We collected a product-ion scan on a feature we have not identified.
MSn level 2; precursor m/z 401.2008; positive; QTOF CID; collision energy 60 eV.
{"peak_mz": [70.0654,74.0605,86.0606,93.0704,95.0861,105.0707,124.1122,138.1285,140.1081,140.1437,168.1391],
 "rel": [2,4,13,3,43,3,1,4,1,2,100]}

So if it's [M+H]+, the molecule itself is 401.2008 - 1.0073 = 400.1935 Da.
96 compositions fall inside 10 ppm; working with C21H28N4O2S (+0.6 ppm; RDBE 10).
Formulas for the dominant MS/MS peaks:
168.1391 C10H18NO+, loss of C11H11N3OS
138.1285 C9H16N+, loss of C12H13N3O2S
95.0861 C7H11+, loss of C14H18N4O2S
93.0704 C7H9+, loss of C14H20N4O2S
86.0606 C4H8NO+, loss of C17H21N3OS
74.0605 C3H8NO+, loss of C18H21N3OS
All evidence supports C21H28N4O2S with the connectivity Cc1ccc(CNC(=O)c2nnc(CN3CCOC4(CCCCC4)C3)s2)cc1.
